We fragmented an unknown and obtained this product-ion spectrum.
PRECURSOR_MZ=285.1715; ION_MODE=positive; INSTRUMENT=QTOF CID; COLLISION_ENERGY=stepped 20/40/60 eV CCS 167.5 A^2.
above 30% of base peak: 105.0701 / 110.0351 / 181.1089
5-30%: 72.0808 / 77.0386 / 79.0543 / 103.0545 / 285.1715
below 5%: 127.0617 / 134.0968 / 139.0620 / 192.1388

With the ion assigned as [M+H]+, the free molecule has mass 285.1715 - 1.0073 = 284.1642.
16 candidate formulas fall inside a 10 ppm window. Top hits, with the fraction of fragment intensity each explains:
C16H20N4O +1.8 ppm, 100%
C13H21FN4O2 -2.2 ppm, 100%
C14H25N2O2P -4.0 ppm, 64%
Candidate C16H20N4O preferred (+1.8 ppm, RDBE 9); candidates such as C13H21FN4O2 achieve the same coverage only with more heteroatom kinds.
Explained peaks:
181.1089 C8H13N4O+, loss of C8H8
110.0351 C4H4N3O+, loss of C12H17N
105.0701 C8H9+, loss of C8H12N4O
79.0543 C6H7+, loss of C10H14N4O
77.0386 C6H5+, loss of C10H16N4O; phenyl
Structural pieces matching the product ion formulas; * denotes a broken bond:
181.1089 *N(CC1CC1)C(=O)Nc1cn[nH]c1
110.0351 *C(=O)Nc1cn[nH]c1
105.0701 *C(C)c1ccccc1
79.0543 *c1ccccc1
Best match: c1cccc(C(C)N(CC2CC2)C(=O)Nc2cn[nH]c2)c1 [C16H20N4O]
